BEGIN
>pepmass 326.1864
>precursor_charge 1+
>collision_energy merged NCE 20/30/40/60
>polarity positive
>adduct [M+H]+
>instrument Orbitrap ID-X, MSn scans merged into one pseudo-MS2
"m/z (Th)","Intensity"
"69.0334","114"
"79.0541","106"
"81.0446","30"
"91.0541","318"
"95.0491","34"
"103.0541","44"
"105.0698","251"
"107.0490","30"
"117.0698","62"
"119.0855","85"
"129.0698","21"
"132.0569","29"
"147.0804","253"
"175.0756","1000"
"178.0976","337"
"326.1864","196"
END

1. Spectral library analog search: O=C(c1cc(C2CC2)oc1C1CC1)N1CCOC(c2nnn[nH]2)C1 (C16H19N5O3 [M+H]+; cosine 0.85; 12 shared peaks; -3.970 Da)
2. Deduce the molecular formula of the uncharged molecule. C19H23N3O2
3. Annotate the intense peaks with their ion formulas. 178.0976 C9H12N3O+, 175.0756 C11H11O2+, 147.0804 C10H11O+, 119.0855 C9H11+, 105.0698 C8H9+, 91.0541 C7H7+, 79.0541 C6H7+, 69.0334 C4H5O+
4. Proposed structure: O=C(c1cc(C2CC2)oc1C1CC1)N1CCCC(c2ccn[nH]2)C1
